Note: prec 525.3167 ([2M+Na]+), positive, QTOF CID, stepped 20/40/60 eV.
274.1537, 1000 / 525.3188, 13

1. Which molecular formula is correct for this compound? C13H21N3O2
